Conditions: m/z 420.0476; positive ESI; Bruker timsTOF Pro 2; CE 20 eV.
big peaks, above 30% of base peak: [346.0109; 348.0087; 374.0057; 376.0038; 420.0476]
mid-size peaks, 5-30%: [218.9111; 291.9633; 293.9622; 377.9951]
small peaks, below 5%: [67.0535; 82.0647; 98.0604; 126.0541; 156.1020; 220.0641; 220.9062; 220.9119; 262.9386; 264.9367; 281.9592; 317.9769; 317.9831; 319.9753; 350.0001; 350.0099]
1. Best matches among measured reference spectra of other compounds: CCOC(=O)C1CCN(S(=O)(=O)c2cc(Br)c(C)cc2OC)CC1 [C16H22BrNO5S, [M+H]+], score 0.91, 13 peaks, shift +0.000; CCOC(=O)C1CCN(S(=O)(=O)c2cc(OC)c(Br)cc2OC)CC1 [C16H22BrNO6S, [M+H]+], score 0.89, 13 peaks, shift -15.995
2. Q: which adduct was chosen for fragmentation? [M+H]+
3. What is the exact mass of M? 419.0402
4. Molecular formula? C16H22BrNO5S
5. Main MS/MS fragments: 374.0057 C14H17BrNO4S+, 346.0109 C13H17BrNO3S+, 291.9633 C9H11BrNO3S+
6. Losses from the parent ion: C2H6O (ethanol) to 374.0057
7. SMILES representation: C(=O)(OCC)C1CCN(S(=O)(=O)c2cc(Br)ccc2OCC)CC1
8. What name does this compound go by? ethyl 1-(5-bromo-2-ethoxybenzenesulfonyl)piperidine-4-carboxylate
